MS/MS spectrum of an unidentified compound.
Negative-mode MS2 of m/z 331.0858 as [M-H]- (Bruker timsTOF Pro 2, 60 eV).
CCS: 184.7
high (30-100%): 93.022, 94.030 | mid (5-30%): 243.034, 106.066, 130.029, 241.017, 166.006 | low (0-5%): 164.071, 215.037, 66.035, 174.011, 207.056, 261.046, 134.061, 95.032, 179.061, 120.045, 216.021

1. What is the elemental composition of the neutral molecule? C17H17ClN2O3
2. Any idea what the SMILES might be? Cc1ccc(Cl)cc1NC(=O)c1ccnc(OC2CCOC2)c1
